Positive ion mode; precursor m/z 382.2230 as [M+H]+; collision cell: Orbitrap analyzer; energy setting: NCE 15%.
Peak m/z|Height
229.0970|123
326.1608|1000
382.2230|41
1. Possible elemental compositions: C16H27F4N5O (+1.4 ppm), C13H28F5N5O2 (-1.6 ppm), C21H27N5O2 (-2.0 ppm); 20 CHNOPSFCl formulas within 5 ppm
2. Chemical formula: C21H27N5O2
3. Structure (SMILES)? CCCOc1cn(-c2ccccc2)nc1C(=O)Nc1cc(C)nn1C(C)(C)C
